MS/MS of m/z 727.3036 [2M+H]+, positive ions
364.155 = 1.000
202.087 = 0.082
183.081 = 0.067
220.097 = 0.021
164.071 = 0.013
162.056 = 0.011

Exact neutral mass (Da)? 363.1471
Proposed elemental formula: C22H21NO4
Best-matching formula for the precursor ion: C44H43N2O8+
Contained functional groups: lactam, alcohol, benzene ring
Give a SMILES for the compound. O=C1CCc2cc(OCC(O)COc3ccc4ccccc4c3)ccc2N1
Instrument: Bruker timsTOF Pro 2
Collision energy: 40 eV
Collision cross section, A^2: 272.7
